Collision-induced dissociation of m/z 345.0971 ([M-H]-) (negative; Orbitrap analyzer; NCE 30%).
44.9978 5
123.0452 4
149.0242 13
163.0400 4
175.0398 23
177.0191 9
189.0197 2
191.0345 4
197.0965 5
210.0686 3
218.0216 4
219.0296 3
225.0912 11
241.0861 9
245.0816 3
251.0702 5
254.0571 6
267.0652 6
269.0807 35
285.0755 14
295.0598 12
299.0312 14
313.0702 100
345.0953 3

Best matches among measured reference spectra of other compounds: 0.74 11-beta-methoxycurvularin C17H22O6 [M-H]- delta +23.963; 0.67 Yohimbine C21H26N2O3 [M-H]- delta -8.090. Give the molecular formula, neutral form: C18H18O7. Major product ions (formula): 313.0702 C17H13O6-, 285.0755 C16H13O5-, 269.0807 C16H13O4-. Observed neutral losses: CH4O (methanol) to 313.0702. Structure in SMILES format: COCc1c(O)cc(C)cc1Oc1c(C)c2c(c(O)c1O)C(=O)OC2.
